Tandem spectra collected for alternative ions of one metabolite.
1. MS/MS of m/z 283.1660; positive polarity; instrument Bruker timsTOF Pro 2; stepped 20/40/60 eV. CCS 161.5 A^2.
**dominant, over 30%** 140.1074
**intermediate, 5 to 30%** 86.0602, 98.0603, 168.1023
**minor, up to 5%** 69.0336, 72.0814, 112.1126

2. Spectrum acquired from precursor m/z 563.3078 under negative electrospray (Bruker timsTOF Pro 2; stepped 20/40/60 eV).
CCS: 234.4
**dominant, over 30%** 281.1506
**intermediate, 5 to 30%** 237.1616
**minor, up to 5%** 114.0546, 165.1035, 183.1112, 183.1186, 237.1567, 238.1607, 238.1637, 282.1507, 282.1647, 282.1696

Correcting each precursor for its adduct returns 282.1587 from 283.1660 as [M+H]+; 282.1575 from 563.3078 as [2M-H]-.
- Which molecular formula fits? C14H22N2O4
- Fragmentation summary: from the [M+H]+ precursor, 168.1023 C9H14NO2+, 140.1074 C8H14NO+, 98.0603 C5H8NO+, 86.0602 C4H8NO+, 69.0336 C4H5O+
- Suggested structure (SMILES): CC(C)C(C(=O)N1CCC(C(=O)O)C1)N1CCCC1=O
- Exam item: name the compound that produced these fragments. 1-[3-methyl-2-(2-oxopyrrolidin-1-yl)butanoyl]pyrrolidine-3-carboxylic acid
